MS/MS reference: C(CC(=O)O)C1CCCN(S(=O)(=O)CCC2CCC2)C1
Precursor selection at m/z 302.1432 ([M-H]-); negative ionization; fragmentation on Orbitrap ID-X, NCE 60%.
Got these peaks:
(63.962, 100) O2S-, (64.970, 39) HO2S-, (79.981, 4) H2NO2S-, (156.102, 37) C8H14NO2-
